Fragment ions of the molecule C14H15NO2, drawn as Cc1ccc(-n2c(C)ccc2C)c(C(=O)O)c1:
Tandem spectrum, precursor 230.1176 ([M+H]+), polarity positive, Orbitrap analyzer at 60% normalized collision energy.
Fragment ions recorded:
strong (>30%): 197.083 154.065 168.081 196.075
medium (5-30%): 169.088 182.060 194.096 128.062 210.091
weak (<5%): 142.077 144.080 184.112 91.054 167.073 182.096 179.073 152.062 211.098 65.038 212.107
